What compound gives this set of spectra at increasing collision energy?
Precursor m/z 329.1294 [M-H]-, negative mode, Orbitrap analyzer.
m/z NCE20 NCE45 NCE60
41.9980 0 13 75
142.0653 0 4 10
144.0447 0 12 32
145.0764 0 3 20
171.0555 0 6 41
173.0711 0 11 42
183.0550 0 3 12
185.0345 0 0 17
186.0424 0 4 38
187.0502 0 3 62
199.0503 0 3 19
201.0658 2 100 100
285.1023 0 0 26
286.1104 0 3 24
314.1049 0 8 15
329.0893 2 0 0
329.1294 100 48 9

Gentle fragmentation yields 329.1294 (C21H17N2O2-) as the main ion, while stronger fragmentation makes 201.0658 (C11H9N2O2-) the main ion.
Identify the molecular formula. C21H18N2O2. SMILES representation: c1(C(=O)Nc2ccc3c(c2)CCC(=O)N3C)cccc2ccccc12.
